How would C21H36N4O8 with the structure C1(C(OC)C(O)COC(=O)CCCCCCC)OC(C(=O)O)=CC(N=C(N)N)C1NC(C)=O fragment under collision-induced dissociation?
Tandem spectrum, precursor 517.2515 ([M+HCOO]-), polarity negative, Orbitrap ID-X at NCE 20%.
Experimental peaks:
high | 143.108 327.130 471.245 235.083
mid | 345.141 309.120 277.094 453.235 191.094 138.031 301.151 283.141 421.208 250.083 150.056 394.198 412.206 182.082 180.077 59.014
